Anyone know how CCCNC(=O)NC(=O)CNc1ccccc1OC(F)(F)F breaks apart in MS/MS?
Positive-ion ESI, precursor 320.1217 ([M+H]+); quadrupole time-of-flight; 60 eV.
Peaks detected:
77.039 Th / 100 C6H5+
101.035 Th / 6 C3H5N2O2+
104.050 Th / 7 C7H6N+
170.042 Th / 18 C8H6F2NO+
CCS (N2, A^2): 163.4
